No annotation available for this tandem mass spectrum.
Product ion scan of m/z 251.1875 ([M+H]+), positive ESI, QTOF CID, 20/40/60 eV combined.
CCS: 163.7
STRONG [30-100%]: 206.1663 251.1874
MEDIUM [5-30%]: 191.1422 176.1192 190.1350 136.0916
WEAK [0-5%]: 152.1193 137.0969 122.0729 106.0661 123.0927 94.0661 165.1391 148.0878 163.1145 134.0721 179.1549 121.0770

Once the [M+H]+ adduct is accounted for, M = 251.1875 - 1.0073 = 250.1802 Da.
10 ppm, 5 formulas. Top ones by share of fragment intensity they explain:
C10H23FN4O2 -1.1 ppm, 82%
C11H27N2O2P -3.2 ppm, 76%
C13H22N4O +3.4 ppm, 97%
Fragment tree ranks C13H22N4O first (+3.4 ppm, RDBE 5).
Key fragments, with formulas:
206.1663 C12H20N3+, loss of formamide (or NH3 + CO) (CH3NO)
190.1350 C11H16N3+, loss of C2H7NO
176.1192 C10H14N3+, loss of C3H9NO
152.1193 C8H14N3+, loss of C5H9NO
It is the C13H22N4O compound drawn as CC(C)C(Nc1ccnc(C(C)(C)C)n1)C(N)=O.
